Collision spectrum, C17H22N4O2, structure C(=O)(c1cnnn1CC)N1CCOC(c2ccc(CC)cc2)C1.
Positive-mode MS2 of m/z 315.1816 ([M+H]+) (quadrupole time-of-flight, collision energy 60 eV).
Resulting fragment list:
m/z 91.0544 (100.0),
m/z 128.0564 (94.7),
m/z 143.0747 (87.0),
m/z 115.0544 (80.0),
m/z 130.0653 (75.1),
m/z 117.0578 (59.9),
m/z 105.0697 (56.6),
m/z 156.0812 (55.3),
m/z 117.0699 (52.5),
m/z 132.0812 (44.7),
m/z 70.0290 (42.4),
m/z 103.0545 (36.4),
m/z 119.0858 (35.8),
m/z 157.0849 (32.8)
CCS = 177.6
